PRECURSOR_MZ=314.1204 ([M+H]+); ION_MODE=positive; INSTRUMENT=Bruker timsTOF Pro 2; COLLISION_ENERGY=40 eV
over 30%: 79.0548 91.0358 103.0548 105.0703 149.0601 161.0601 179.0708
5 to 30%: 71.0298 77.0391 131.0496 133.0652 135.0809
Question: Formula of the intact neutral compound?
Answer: C15H17F2NO4
Question: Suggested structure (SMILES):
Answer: COc1cc(C(=O)O)ccc1CCNC(=O)C1(C)CC1(F)F
